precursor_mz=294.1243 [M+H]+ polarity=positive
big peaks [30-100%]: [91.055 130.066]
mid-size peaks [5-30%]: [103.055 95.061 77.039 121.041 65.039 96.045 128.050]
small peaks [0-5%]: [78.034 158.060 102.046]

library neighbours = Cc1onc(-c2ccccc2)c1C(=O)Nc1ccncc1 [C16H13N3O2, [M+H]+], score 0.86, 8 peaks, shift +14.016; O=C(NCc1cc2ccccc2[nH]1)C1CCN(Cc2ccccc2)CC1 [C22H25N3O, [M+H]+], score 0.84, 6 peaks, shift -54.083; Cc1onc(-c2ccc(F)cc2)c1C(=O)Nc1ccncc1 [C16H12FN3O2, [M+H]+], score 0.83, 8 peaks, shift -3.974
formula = C17H15N3O2
smiles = Cc1ccccc1-c1noc(C)c1C(=O)Nc1ccncc1
instrument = Bruker timsTOF Pro 2
collision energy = 60 eV
ccs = 169.8
